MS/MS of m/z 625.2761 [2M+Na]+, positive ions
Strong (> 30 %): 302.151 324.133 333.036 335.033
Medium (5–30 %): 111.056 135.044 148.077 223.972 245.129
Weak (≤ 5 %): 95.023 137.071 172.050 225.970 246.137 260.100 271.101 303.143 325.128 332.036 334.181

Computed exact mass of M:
301.1426
What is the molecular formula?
C16H19N3O3
Which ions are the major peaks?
148.077 C9H10NO+; 135.044 C8H7O2+
Candidate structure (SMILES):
N(C)(Cc1ccc(C(=O)O)cc1)C(=O)c1ccn(C(C)C)n1
MS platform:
Bruker timsTOF Pro 2
Energy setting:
40 eV
CCS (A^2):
241.3
